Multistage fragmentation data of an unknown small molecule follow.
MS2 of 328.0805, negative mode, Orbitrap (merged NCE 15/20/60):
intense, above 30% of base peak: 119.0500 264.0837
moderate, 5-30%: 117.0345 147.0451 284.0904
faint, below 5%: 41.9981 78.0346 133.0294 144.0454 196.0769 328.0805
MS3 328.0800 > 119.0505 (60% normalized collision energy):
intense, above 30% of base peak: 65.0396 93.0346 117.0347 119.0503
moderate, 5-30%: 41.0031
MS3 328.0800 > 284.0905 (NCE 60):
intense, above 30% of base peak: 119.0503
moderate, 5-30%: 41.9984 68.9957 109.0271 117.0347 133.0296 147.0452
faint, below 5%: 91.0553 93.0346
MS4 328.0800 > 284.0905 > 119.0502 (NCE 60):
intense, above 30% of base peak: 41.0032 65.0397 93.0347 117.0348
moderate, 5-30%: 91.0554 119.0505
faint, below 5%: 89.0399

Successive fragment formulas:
C15H13F3NO4- -(C7H6F3NO3)-> C8H7O-
C15H13F3NO4- -(CO2)-> C14H13F3NO2- -(C6H6F3NO)-> C8H7O-
How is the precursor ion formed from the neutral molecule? [M-H]-
Elemental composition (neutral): C15H14F3NO4
Q: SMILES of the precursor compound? O=C(C1COc2ccccc21)N1CCC(C(=O)O)(C(F)(F)F)C1
